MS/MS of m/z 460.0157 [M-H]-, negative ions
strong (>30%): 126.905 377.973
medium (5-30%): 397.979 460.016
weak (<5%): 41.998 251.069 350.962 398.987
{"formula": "C16H17FIN3O4", "diagnostic_ions": "126.905 = iodide", "smiles": "Cc1cc(C(=O)NOCCO)c(Nc2ccc(I)cc2F)n(C)c1=O", "instrument": "Orbitrap ID-X, MSn scans merged into one pseudo-MS2", "collision_energy": "stepped or merged NCE 20/30/40/60"}
